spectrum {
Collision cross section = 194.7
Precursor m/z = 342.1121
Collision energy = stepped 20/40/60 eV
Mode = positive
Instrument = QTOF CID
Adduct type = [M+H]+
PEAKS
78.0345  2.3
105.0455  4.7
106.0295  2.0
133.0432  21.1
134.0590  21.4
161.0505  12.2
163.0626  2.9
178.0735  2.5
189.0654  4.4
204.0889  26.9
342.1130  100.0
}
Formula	C17H16ClN5O
Name	3-methyl-N-[(1r,3r)-3-(4-chlorophenyl)cyclobutyl]-3H-[1,2,3]triazolo[4,5-b]pyridine-6-carboxamide
Smiles	Cn1nnc2cc(C(=O)NC3CC(c4ccc(Cl)cc4)C3)cnc21
